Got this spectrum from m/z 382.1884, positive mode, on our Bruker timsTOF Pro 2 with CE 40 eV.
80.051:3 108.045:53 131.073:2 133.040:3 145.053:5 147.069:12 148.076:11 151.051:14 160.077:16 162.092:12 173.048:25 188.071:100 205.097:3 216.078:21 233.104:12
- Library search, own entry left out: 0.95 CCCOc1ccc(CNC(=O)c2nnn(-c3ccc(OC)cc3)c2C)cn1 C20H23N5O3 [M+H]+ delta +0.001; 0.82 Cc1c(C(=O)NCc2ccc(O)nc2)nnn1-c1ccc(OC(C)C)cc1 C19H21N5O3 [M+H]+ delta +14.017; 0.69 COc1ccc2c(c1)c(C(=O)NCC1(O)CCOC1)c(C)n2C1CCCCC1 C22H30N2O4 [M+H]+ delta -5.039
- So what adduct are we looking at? [M+H]+
- Mass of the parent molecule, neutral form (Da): 381.1801
- Deduce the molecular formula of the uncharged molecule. C20H23N5O3
- Deduce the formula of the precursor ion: C20H24N5O3+
- Which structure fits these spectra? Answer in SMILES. COc1ccc(-n2nnc(C(=O)NCc3ccc(OC(C)C)nc3)c2C)cc1
- Annotated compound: 1-(4-methoxyphenyl)-5-methyl-N-{[6-(propan-2-yloxy)pyridin-3-yl]methyl}-1H-1,2,3-triazole-4-carboxamide
